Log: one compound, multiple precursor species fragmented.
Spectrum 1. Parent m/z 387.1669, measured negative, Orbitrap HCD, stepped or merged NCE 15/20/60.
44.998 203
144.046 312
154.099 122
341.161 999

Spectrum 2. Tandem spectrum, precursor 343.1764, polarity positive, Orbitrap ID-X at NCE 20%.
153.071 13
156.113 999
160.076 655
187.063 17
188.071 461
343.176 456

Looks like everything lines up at 342.1687 from 387.1669 as [M+HCOO]-; 342.1691 from 343.1764 as [M+H]+ neutral.
Best-fit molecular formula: C18H22N4O3. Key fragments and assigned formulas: from the [M+HCOO]- precursor, 341.161 C18H21N4O3-; 154.099 C7H12N3O-; 144.046 C9H6NO-. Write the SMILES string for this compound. COc1ccc2[nH]cc(CC(=O)N3CCC4C(C3)NC(=O)N4C)c2c1.
